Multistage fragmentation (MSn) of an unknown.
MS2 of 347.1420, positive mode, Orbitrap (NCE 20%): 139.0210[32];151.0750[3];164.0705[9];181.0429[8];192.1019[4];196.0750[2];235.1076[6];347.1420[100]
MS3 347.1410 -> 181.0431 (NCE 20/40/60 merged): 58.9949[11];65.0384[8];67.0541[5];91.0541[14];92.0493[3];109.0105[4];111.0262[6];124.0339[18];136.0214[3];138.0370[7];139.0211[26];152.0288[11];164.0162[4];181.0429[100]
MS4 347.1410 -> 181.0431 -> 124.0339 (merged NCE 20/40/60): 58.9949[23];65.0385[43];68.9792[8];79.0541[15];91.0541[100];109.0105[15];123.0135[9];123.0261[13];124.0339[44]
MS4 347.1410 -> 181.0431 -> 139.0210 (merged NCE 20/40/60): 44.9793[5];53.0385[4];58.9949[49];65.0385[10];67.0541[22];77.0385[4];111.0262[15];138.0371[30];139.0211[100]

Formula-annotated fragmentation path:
C18H23N2O3S+ -(C10H14O2)-> C8H9N2OS+ -(CH2N2)-> C7H7OS+
Ion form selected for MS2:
[M+H]+
MolecularFormula:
C18H22N2O3S
Annotation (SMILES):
CCOc1ccc(C=NNC(=O)c2csc(C)c2C)c(OCC)c1
Name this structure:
N'-(2,4-diethoxybenzylidene)-4,5-dimethyl-3-thiophenecarbohydrazide
